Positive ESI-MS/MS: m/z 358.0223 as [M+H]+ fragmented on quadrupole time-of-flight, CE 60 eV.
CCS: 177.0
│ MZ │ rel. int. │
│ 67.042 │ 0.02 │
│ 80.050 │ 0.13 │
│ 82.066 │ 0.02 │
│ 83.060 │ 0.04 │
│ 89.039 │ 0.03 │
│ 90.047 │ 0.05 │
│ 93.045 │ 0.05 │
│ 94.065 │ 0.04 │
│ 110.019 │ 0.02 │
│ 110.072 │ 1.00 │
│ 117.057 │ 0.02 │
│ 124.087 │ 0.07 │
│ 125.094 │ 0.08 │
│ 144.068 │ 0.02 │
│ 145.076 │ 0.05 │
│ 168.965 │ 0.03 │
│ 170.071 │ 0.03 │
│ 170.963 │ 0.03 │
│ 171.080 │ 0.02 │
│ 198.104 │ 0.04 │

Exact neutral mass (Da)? 357.0147. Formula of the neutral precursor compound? C13H16BrN3O2S. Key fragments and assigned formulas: 124.087 C6H10N3+; 110.072 C5H8N3+; 93.045 C5H5N2+; 90.047 C7H6+; 80.050 C5H6N+. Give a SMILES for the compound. Cc1cc(Br)ccc1S(=O)(=O)Nc1cc(C(C)C)n[nH]1. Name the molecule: 4-bromo-2-methyl-N-[3-(propan-2-yl)-1H-pyrazol-5-yl]benzene-1-sulfonamide.
